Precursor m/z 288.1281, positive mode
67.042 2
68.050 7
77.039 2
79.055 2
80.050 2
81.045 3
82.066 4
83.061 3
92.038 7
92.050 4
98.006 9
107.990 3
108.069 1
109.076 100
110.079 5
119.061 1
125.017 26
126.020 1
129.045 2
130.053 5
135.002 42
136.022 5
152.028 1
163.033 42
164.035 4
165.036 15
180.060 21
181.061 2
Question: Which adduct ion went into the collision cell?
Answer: [M+H]+
Question: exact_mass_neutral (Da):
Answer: 287.1205
Question: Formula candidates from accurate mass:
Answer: C14H17N5S (+1.2 ppm), C13H19ClFN3O (+2.6 ppm), C6H16ClF2N9 (+8.0 ppm), C8H22ClN5O2S (+8.9 ppm); 28 CHNOPSFCl formulas within 10 ppm
Question: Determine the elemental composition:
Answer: C14H17N5S
Question: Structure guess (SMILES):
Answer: CCc1nc(NCc2[nH]nc(C)c2C)c2ccsc2n1
Question: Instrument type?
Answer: Bruker timsTOF Pro 2
Question: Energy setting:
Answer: 60 eV
Question: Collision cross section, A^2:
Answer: 171.9
